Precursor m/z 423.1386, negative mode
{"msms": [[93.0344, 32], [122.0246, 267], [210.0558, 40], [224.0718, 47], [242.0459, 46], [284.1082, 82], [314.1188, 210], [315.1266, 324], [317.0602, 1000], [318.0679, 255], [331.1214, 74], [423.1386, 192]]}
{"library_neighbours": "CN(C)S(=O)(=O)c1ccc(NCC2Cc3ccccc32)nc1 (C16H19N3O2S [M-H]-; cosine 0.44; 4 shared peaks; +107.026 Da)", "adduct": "[M-H]-", "candidate_formulas": "C23H24N2O4S (+0.5 ppm), C22H26ClFO5 (+1.4 ppm), C15H24Cl2F2N8 (-2.4 ppm); 106 CHNOPSFCl formulas within 5 ppm", "formula": "C23H24N2O4S", "precursor_ion": "C23H23N2O4S-", "fragments": "318.0679 C15H14N2O4S-; 317.0602 C15H13N2O4S-; 315.1266 C21H17NO2-", "smiles": "CN(C)S(=O)(=O)c1ccc(NC(=O)c2ccc(OCCc3ccccc3)cc2)cc1", "instrument": "Orbitrap ID-X", "collision_energy": "45% (normalized)"}
